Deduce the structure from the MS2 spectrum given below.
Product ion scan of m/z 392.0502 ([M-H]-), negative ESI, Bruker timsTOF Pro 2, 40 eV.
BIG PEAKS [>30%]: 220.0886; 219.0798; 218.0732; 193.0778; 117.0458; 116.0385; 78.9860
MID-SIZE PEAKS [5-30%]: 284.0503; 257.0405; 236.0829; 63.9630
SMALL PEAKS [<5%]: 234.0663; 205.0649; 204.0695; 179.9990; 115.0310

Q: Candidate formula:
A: C15H15N5O4S2
Q: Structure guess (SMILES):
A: CS(=O)(=O)Cc1ccccc1NS(=O)(=O)c1cccc(-n2cnnn2)c1
Q: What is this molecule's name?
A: N-[2-(methanesulfonylmethyl)phenyl]-3-(1H-1,2,3,4-tetrazol-1-yl)benzene-1-sulfonamide
